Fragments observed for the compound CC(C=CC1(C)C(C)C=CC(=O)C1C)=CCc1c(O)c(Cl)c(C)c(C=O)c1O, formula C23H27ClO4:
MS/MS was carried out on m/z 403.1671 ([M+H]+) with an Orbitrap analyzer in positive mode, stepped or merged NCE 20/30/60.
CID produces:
[
163.0388 12 <C9H7O3+>
171.0209 5 <C8H8ClO2+>
197.0000 33 <C9H6ClO3+>
199.0158 100 <C9H8ClO3+>
205.1588 6 <C14H21O+>
213.0327 5
239.0470 6 <C12H12ClO3+>
375.1740 9 <C22H28ClO3+>
385.1582 7 <C23H26ClO3+>
403.1649 10
]
